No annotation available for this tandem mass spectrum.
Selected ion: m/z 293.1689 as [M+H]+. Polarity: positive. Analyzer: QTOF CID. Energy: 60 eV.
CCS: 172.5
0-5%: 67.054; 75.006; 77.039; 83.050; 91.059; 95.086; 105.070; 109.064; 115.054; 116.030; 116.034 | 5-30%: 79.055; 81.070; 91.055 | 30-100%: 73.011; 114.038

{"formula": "C16H24N2OS", "smiles": "Cc1nc(C)c(C(C)NC2C3CCOC3C23CCC3)s1"}
